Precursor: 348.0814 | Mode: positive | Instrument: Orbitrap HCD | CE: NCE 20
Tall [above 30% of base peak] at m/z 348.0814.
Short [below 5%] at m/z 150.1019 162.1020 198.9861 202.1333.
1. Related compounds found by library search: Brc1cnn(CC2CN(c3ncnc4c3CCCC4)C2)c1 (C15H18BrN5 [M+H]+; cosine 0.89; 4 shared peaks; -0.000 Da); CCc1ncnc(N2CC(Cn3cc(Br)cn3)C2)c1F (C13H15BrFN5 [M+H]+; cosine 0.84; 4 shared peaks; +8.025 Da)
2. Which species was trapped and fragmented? [M+H]+
3. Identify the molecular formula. C15H18BrN5
4. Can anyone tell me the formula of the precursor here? C15H19BrN5+
5. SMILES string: Cc1cc(N2CC(Cn3cc(Br)cn3)C2)nc(C2CC2)n1
